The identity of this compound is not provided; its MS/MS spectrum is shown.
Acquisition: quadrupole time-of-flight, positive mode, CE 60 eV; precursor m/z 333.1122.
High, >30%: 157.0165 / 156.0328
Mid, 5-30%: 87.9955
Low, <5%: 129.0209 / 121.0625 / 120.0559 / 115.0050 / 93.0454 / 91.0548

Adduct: [M+H]+
Formula: C16H17ClN4O2
Groups: amide, lactam, benzene ring, piperazine, pyrazole, aryl chloride
Smiles: Cc1c(Cl)c(C(=O)N2CCNC(=O)C2c2ccccc2)nn1C
